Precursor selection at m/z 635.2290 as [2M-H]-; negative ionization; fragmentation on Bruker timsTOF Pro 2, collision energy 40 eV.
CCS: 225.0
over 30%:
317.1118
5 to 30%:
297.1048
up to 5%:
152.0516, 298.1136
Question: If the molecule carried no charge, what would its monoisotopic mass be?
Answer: 318.1180
Question: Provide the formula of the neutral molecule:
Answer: C17H16F2N2O2
Question: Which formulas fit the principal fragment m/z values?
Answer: 297.1048 C17H14FN2O2-
Question: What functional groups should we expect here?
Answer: amide; phenol; benzene ring; pyridine; aryl fluoride
Question: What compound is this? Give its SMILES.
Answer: O=C(NCCc1c(F)cc(O)cc1F)C1CC1c1cccnc1
